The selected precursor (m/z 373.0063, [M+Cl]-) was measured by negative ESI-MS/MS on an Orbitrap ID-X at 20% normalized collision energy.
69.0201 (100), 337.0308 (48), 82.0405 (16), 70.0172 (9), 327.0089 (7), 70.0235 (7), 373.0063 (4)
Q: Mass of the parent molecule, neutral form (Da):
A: 338.0378
Q: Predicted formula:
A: C13H15BrN4O2
Q: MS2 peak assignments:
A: 337.0308 C13H14BrN4O2-, 82.0405 C3H4N3-
Q: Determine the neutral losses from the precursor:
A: ClH (hydrogen chloride) to 337.0308
Q: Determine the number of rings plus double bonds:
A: 8
Q: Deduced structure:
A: COc1cc(Br)cc(C(=O)NCCn2cnnc2C)c1
